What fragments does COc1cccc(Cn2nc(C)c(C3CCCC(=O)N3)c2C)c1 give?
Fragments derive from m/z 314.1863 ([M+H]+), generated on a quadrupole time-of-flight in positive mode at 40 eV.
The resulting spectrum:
77.039   0.07 C6H5+; 78.046   0.02 C6H6+; 91.054   0.22 C7H7+; 106.041   0.02; 121.065   1.00 C8H9O+
